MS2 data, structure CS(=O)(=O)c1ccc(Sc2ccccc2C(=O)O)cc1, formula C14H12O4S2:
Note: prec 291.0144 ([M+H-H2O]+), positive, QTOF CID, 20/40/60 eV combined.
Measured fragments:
139.0548 13
152.0628 17
183.0270 13 C12H7S+
184.0351 90 C12H8S+
211.0221 4 C13H7OS+
212.0299 100 C13H8OS+
291.0147 55 C14H11O3S2+
